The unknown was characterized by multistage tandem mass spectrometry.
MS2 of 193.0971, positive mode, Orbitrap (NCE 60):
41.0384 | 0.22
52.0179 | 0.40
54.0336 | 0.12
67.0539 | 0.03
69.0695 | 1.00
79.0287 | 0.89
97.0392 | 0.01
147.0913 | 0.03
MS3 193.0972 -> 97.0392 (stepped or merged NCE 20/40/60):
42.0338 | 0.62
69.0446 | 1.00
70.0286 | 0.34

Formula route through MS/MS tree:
C10H13N2O2+ -(C6H8O)-> C4H5N2O+
Ion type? [M+H]+
Predicted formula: C10H12N2O2
Q: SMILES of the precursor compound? n1c(C(=O)O)ccnc1C1CCCC1
Exam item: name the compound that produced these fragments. 2-cyclopentylpyrimidine-4-carboxylic acid
